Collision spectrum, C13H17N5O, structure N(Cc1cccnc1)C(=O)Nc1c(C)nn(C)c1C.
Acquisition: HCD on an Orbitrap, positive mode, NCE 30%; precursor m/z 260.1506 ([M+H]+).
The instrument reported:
92.049 -> I=6 <C6H6N+>
109.076 -> I=14 <C6H9N2+>
126.102 -> I=3 <C6H12N3+>
135.055 -> I=16 <C7H7N2O+>
152.082 -> I=100 <C7H10N3O+>
260.150 -> I=11 <C13H18N5O+>
